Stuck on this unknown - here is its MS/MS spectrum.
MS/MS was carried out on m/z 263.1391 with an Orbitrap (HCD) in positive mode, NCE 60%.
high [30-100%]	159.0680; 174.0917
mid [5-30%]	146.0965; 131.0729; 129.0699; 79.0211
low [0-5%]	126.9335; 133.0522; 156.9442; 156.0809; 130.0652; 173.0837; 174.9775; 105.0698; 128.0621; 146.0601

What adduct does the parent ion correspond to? [M+H]+. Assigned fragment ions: 174.0917 C11H12NO+; 159.0680 C10H9NO+; 146.0965 C10H12N+; 131.0729 C9H9N+; 129.0699 C10H9+. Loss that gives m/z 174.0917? C3H7NO2. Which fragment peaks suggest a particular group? 130.0652 = indolylmethyl (quinolinium). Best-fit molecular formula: C14H18N2O3. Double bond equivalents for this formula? 7. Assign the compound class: Indoles and derivatives / Tryptamines and derivatives. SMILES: COCC(=O)NCCc1c(C)[nH]c2ccc(O)cc12. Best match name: SPR inhibitor 3.
